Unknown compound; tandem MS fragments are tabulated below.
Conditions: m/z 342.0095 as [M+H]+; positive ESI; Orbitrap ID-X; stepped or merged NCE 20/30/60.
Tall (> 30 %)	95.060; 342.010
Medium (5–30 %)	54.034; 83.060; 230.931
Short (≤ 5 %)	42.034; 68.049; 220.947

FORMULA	C12H12IN3O
SMILES	Cn1cc(CNC(=O)c2cccc(I)c2)cn1
